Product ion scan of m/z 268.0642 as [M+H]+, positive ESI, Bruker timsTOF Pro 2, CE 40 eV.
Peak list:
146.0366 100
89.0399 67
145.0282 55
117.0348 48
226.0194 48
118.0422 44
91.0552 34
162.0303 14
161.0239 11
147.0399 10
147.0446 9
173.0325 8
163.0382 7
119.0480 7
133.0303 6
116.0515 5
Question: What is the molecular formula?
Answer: C12H13NO4S
Question: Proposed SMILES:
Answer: C(C)(C)NS(=O)(=O)c1ccc2oc(=O)ccc2c1
Question: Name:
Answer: 2-oxo-N-(propan-2-yl)-2H-chromene-6-sulfonamide
